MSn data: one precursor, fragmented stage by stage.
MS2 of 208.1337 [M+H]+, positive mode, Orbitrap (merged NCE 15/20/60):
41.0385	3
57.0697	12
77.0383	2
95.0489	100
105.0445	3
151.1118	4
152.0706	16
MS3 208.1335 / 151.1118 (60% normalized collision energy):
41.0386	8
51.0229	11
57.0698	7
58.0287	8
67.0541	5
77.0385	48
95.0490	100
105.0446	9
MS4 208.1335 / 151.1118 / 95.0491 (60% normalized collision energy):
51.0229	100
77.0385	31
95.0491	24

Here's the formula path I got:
C12H18NO2+, minus C2H3NO gives C10H15O+, minus C4H8 gives C6H7O+
Question: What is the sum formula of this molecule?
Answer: C12H17NO2
Question: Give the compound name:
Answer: Fenobucarb
Question: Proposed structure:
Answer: CCC(C)c1ccccc1OC(=O)NC
